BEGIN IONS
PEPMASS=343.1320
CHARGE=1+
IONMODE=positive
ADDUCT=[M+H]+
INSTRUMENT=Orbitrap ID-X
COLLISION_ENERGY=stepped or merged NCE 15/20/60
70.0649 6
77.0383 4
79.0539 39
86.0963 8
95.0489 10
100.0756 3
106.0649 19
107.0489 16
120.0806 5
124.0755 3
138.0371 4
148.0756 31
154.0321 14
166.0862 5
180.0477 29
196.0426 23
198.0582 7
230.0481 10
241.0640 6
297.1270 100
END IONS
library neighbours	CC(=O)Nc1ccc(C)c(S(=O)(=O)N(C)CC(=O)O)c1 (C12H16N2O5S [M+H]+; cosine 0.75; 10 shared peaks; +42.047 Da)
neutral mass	342.1249
formula	C15H22N2O5S
fragments	297.1270 C14H21N2O3S+, 148.0756 C9H10NO+, 79.0539 C6H7+
diagnostic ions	86.0963 = leucine/isoleucine immonium
smiles	CC(=O)Nc1cc(S(=O)(=O)NC(CC(C)C)C(=O)O)ccc1C
